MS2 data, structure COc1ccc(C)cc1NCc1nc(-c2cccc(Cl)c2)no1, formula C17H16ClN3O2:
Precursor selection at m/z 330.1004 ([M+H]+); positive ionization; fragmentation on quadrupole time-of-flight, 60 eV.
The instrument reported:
mass	Height [%]	assignment
134.0607	100	C8H8NO+
135.0683	37
107.0737	10	C7H9N+
91.0548	8	C7H7+
122.0615	6	C7H8NO+
138.0114	6
106.0660	5	C7H8N+
94.0662	5	C6H8N+
150.0921	4	C9H12NO+
77.0392	4	C6H5+
107.0501	3	C7H7O+
120.0816	3	C8H10N+
111.0004	2	C6H4Cl+
105.0707	2	C8H9+
79.0548	2	C6H7+
CCS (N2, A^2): 245.9
